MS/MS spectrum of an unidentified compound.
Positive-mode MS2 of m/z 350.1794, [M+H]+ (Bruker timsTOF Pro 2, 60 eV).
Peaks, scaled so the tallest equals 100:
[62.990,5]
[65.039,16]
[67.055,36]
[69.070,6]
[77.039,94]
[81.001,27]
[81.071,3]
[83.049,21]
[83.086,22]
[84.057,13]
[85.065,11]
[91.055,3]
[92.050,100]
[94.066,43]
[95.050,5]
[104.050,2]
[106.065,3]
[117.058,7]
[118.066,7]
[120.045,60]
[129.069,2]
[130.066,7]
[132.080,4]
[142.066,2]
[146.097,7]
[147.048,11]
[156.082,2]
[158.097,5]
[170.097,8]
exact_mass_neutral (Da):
349.1712
Best-matching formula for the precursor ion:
C19H28NO3S+
Top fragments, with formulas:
120.045 C7H6NO+; 94.066 C6H8N+; 92.050 C6H6N+; 77.039 C6H5+; 67.055 C5H7+
Calculated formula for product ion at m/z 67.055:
C5H7+
The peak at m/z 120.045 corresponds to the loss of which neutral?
C12H22O2S
Which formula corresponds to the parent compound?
C19H27NO3S
Sum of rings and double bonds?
7
Annotated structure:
C1CC1(CC(=O)N(c1ccccc1)C1CCCCC1)CS(C)(=O)=O
